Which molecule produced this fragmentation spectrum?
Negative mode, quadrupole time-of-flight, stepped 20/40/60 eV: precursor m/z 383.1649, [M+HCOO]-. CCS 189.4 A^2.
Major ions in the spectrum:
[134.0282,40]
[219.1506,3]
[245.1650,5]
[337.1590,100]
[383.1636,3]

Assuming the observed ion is [M+HCOO]-, M is 383.1649 - 44.9982 = 338.1667 Da.
43 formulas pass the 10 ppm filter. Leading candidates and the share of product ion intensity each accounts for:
C15H20F2N6O +0.1 ppm, 100%
C17H26N2O3S +0.8 ppm, 100%
C10H26N8OS2 -1.2 ppm, 100%
C18H19FN6 +3.5 ppm, 100%
C18H27O4P +5.9 ppm, 100%
Tie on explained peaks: C17H26N2O3S vs C18H19FN6. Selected C17H26N2O3S at +0.8 ppm, RDBE 6.
With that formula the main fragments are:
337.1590 C17H25N2O3S-, loss of formic acid from the adduct (CH2O2)
245.1650 C15H21N2O-, loss of C3H6O4S
134.0282 C4H8NO2S-, loss of C14H19NO3
Here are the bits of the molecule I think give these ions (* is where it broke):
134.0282 *N1CCS(=O)(=O)CC1
In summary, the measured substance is CC(C)(C)c1ccc(CCNC(=O)N2CCS(=O)(=O)CC2)cc1, of composition C17H26N2O3S.
